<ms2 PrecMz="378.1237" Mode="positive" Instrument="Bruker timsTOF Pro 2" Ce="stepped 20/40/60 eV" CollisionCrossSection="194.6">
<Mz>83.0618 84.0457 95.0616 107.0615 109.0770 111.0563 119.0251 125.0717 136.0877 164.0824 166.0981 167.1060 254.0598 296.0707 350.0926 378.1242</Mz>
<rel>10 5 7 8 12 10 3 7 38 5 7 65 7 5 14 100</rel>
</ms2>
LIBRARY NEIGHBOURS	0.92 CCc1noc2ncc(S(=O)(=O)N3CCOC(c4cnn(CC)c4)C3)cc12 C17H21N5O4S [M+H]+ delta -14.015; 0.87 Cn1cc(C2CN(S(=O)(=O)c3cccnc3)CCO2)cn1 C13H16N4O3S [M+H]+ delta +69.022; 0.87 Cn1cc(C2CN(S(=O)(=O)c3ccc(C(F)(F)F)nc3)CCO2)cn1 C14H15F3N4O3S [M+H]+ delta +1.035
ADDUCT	[M+H]+
FORMULA	C16H19N5O4S
FRAGMENTS	350.0926 C14H16N5O4S+; 136.0877 C7H10N3+; 109.0770 C6H9N2+
RDBE	10
SMILES	CCc1noc2ncc(S(=O)(=O)N3CCOC(c4cnn(C)c4)C3)cc12
